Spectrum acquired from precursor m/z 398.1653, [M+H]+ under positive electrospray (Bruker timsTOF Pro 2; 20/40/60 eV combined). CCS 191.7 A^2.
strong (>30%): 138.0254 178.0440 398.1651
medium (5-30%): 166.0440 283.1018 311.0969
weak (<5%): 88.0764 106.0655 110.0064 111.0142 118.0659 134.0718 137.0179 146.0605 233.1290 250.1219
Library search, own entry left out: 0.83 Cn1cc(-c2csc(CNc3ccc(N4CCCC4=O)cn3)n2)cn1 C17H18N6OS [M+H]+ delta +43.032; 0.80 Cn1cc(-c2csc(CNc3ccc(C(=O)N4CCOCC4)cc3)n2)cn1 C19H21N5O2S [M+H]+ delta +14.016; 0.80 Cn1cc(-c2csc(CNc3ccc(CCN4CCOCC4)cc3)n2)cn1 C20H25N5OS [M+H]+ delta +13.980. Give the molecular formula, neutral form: C20H23N5O2S. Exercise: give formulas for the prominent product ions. 311.0969 C16H15N4OS+; 283.1018 C15H15N4S+; 178.0440 C8H8N3S+; 166.0440 C7H8N3S+. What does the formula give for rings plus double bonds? 12. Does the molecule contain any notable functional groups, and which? amide; aniline nitrogen; benzene ring; morpholine; pyrazole; thiazole. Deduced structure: Cn1cc(-c2csc(CNc3ccc(CC(=O)N4CCOCC4)cc3)n2)cn1.
